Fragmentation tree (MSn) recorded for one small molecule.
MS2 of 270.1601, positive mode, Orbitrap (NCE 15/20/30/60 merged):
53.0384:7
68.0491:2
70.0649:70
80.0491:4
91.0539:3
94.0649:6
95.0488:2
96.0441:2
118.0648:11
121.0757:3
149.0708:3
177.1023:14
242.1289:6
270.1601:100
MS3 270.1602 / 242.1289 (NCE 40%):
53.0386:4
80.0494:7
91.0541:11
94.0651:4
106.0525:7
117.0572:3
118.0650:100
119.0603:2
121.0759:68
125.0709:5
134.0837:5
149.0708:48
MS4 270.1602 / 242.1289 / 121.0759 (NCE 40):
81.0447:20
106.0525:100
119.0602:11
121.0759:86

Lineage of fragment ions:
C16H20N3O+, minus C2H4 gives C14H16N3O+, minus C7H7NO gives C7H9N2+
{"adduct": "[M+H]+", "formula": "C16H19N3O", "smiles": "N#CC1(CC(=O)N2CCC(Nc3ccccc3)C2)CC1", "name": "1-{2-oxo-2-[3-(phenylamino)pyrrolidin-1-yl]ethyl}cyclopropane-1-carbonitrile"}
